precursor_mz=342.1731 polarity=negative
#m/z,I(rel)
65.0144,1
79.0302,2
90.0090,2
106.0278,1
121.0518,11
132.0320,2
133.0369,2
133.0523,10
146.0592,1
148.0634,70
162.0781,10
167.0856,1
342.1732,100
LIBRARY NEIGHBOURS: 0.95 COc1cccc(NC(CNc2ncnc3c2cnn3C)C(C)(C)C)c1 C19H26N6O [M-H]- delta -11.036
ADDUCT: [M-H]-
NEUTRAL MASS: 343.1797
CANDIDATE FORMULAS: C21H21N5 (+2.0 ppm), C20H26ClN3 (-3.3 ppm), C13H31ClN3O3P (+3.6 ppm), C10H29N7O2S2 (-5.9 ppm), C13H28F2N3O3P (-9.5 ppm); 36 CHNOPSFCl formulas within 10 ppm
FORMULA: C21H21N5
GROUPS: benzene ring, pyrazole, pyrimidine
SMILES: Cn1ncc2c(NCCC(c3ccccc3)c3ccccc3)ncnc21
INSTRUMENT: Bruker timsTOF Pro 2
COLLISION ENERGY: stepped 20/40/60 eV
CCS: 191.1
